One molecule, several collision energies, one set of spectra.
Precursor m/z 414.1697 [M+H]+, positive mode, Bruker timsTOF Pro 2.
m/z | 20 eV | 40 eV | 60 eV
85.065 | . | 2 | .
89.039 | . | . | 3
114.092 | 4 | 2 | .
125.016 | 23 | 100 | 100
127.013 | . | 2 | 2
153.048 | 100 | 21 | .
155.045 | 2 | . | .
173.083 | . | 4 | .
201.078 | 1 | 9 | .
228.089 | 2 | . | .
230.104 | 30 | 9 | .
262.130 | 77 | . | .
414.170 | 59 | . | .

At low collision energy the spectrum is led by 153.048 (C9H10Cl+); at high energy, 125.016 (C7H6Cl+) takes over.
{"fragments": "262.130 C12H16N5O2+, 230.104 C11H12N5O+, 153.048 C9H10Cl+, 125.016 C7H6Cl+", "formula": "C21H24ClN5O2", "smiles": "C1(OC)(c2nc(-c3cnccn3)no2)CCN(C(CC)c2ccc(Cl)cc2)CC1"}
